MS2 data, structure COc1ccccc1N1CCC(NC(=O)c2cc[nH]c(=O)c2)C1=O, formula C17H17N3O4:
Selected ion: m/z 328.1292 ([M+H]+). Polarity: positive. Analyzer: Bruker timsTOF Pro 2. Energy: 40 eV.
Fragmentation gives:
strong (>30%): 121.053 [C7H7NO+] 130.066 [C9H8N+] 136.077 [C8H10NO+] 162.092 [C10H12NO+]
medium (5-30%): 94.029 [C5H4NO+] 120.045 [C7H6NO+] 122.024 [C6H4NO2+] 131.073 [C9H9N+] 134.061 [C8H8NO+] 147.068 [C9H9NO+] 149.048 [C8H7NO2+] 162.056 [C9H8NO2+] 175.064 [C10H9NO2+] 190.087 [C11H12NO2+]
weak (<5%): 146.061 [C9H8NO+] 172.077 [C11H10NO+]
